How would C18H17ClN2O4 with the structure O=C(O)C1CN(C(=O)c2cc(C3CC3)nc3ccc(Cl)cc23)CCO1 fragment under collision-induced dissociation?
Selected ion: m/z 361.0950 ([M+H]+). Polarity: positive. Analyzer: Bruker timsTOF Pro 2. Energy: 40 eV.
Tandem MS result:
# abundant, above 30% of base peak
203.051 / 204.058 / 229.054 / 234.069 / 333.101 / 361.096
# less abundant, 5-30%
202.042 / 305.106
Ion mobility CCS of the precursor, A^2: 181.5
